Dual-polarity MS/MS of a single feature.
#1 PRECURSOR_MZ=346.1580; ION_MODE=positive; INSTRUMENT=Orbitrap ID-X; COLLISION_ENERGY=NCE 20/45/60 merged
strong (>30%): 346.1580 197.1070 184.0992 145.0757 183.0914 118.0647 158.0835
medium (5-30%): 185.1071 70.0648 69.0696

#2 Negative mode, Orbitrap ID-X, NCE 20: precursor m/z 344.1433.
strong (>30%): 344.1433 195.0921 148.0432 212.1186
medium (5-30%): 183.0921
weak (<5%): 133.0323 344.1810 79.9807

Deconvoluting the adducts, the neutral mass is 345.1507 from 346.1580 as [M+H]+; 345.1506 from 344.1433 as [M-H]-.
Which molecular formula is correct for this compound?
C18H23N3O2S
Identify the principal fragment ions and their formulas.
from the [M-H]- precursor, 212.1186 C13H14N3-; 195.0921 C13H11N2-; 183.0921 C12H11N2-; 148.0432 C5H10NO2S-
SMILES:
O=S(=O)(CCC1CC1)N1CCCC1c1ncc(-c2ccccc2)[nH]1
